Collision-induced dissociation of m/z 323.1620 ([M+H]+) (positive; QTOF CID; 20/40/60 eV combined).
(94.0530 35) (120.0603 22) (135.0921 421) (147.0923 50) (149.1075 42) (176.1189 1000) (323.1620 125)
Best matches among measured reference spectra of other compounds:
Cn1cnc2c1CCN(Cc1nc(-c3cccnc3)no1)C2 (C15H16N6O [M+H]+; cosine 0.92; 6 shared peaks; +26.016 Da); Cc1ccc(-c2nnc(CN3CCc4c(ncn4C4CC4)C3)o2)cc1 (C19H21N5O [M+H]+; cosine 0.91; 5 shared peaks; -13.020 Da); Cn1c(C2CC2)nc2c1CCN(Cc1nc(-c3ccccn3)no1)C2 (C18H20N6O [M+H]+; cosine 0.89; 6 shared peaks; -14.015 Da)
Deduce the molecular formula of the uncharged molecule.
C17H18N6O
Structure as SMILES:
c1ccc(-c2noc(CN3CCc4c(ncn4C4CC4)C3)n2)nc1
